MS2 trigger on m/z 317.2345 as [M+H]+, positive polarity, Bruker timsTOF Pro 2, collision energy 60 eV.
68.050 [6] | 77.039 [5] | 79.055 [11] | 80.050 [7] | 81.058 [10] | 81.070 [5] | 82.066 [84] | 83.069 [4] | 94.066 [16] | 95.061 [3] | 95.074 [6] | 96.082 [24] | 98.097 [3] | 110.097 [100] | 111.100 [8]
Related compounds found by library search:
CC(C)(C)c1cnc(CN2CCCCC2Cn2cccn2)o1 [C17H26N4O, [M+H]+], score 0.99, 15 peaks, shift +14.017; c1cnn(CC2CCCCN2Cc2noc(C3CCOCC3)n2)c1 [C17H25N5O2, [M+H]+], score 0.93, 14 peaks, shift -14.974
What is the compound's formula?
C18H28N4O
Major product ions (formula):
110.097 C7H12N+; 96.082 C6H10N+; 94.066 C6H8N+; 82.066 C5H8N+; 79.055 C6H7+
Putative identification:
1-[(5-tert-butyl-1,3-oxazol-2-yl)methyl]-2-[(4-methyl-1H-pyrazol-1-yl)methyl]piperidine
Which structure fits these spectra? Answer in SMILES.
Cc1cnn(CC2CCCCN2Cc2ncc(C(C)(C)C)o2)c1
